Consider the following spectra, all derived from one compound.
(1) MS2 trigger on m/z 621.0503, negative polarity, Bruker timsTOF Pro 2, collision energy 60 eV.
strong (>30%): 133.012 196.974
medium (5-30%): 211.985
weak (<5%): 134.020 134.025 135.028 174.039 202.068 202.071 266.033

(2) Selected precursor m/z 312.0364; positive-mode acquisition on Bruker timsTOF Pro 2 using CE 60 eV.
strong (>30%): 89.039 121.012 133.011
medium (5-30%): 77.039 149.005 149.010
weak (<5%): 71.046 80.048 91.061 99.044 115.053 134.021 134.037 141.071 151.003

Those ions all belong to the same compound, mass 311.0288 from 621.0503 as [2M-H]-, 311.0291 from 312.0364 as [M+H]+.
Molecular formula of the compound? C13H13NO4S2. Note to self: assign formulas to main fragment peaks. from the [2M-H]- precursor, 211.985 C8H6NO2S2-; 196.974 C8H5O2S2-; 133.012 C8H5S-. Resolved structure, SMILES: C1(C(=O)O)CC(NS(=O)(=O)c2csc3ccccc23)C1. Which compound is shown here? 3-(1-benzothiophene-3-sulfonamido)cyclobutane-1-carboxylic acid.
